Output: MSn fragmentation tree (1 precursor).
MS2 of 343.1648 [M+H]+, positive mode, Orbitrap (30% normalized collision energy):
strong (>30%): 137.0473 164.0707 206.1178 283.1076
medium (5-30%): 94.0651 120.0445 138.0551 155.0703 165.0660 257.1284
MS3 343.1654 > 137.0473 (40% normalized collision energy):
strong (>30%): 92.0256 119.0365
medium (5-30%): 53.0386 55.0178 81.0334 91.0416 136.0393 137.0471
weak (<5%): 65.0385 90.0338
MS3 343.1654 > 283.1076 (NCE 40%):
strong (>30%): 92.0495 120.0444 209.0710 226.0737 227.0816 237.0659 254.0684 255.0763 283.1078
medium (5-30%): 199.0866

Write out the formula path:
C19H23N2O4+ -(C12H16NO2)-> C7H7NO2+
C19H23N2O4+ -(C3H8O)-> C16H15N2O3+
FORMULA: C19H22N2O4
SMILES: CCOc1cc(C=NNc2ccccc2C(=O)O)ccc1OC(C)C
